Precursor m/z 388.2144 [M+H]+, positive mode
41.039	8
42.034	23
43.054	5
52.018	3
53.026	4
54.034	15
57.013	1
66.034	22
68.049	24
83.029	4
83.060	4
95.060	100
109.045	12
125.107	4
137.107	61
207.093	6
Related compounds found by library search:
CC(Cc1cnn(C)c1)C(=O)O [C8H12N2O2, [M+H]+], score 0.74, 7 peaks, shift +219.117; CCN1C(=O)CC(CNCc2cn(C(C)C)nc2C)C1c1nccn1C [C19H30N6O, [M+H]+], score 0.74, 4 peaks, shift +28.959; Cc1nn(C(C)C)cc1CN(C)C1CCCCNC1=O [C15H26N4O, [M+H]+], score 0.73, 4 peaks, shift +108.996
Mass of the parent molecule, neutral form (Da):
387.2071
Q: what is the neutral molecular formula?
C20H26FN5O2
Name:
2-{3-[(4-FLUOROPHENYL)METHYL]-2-OXOIMIDAZOLIDIN-1-YL}-N-[(3-METHYL-1-PROPYL-1H-PYRAZOL-4-YL)METHYL]ACETAMIDE
Structure, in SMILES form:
CCCn1cc(CNC(=O)CN2CCN(Cc3ccc(F)cc3)C2=O)c(C)n1
Instrument:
Orbitrap ID-X, MSn scans merged into one pseudo-MS2
Energy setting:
NCE 15/20/40/60 merged
